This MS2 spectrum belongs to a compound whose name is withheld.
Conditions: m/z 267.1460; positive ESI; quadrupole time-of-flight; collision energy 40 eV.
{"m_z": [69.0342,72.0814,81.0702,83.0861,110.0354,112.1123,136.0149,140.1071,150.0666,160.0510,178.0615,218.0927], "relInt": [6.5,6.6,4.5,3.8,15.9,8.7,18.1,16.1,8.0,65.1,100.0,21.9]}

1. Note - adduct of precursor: [M+H]+
2. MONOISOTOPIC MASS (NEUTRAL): 266.1379
3. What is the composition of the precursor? C12H19N4O3+
4. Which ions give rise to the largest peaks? 218.0927 C11H12N3O2+, 178.0615 C8H8N3O2+, 160.0510 C8H6N3O+, 140.1071 C8H14NO+, 136.0149 C5H2N3O2+
5. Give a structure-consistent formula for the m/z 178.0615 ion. C8H8N3O2+
6. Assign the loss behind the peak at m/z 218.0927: CH7NO
7. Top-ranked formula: C12H18N4O3
8. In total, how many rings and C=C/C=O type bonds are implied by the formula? 6
9. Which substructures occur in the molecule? carboxylic acid; amide; tertiary amine; pyrrolidine; pyrazole
10. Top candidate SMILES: CCC1C(C(=O)Nc2cc(C(=O)O)[nH]n2)CCN1C
